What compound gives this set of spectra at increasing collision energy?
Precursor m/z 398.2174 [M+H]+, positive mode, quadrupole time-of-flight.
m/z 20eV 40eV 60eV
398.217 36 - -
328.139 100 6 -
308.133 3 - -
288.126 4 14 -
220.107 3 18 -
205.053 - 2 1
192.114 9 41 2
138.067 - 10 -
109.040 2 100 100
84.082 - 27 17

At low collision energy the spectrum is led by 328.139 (C14H17F3N5O+); at high energy, 109.040 (C5H5N2O+) takes over.
1. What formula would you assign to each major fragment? 328.139 C14H17F3N5O+; 288.126 C14H15FN5O+; 220.107 C9H13F3N3+; 192.114 C10H14N3O+; 138.067 C6H8N3O+; 109.040 C5H5N2O+; 84.082 C5H10N+
2. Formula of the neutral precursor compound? C19H26F3N5O
3. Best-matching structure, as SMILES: CCC(CC)n1nc(C)cc1C(=O)N1CCCC(n2ccc(C(F)(F)F)n2)C1
